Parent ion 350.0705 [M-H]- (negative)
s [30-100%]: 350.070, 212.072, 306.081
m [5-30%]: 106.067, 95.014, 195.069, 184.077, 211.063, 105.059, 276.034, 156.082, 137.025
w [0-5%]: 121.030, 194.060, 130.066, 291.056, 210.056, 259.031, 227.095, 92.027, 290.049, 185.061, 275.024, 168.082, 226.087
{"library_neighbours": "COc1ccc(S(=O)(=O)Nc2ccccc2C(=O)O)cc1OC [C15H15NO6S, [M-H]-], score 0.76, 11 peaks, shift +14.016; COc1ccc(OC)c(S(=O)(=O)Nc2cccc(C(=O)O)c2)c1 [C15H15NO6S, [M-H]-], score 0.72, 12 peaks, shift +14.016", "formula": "C16H17NO6S", "precursor_ion": "C16H16NO6S-", "name": "2-(2,5-dimethoxybenzenesulfonamido)-5-methylbenzoic acid", "smiles": "COc1ccc(OC)c(S(=O)(=O)Nc2ccc(C)cc2C(=O)O)c1", "instrument": "Bruker timsTOF Pro 2", "collision_energy": "stepped 20/40/60 eV", "ccs": "176.3"}
